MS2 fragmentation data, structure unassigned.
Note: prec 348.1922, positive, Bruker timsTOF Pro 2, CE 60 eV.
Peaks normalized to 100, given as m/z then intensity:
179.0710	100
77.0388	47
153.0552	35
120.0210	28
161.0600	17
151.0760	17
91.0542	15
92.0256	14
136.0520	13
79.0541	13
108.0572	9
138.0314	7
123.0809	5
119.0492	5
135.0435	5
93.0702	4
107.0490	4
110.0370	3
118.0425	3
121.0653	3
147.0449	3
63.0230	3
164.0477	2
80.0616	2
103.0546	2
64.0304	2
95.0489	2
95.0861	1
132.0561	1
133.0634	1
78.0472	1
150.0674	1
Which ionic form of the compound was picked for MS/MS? [M+H]+
Neutral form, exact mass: 347.1845
Which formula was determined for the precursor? C18H26N3O4+
The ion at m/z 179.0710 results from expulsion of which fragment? C8H15N3O
Diagnostic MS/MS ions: 91.0542 = benzyl/tropylium, 77.0388 = phenyl
Predicted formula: C18H25N3O4
Which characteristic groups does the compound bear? methoxy, tertiary amine, urea, benzene ring, piperidine
Give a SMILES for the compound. N1(C2CCCN(Cc3cc(OC)c4c(c3)OCCO4)C2)CCNC1=O
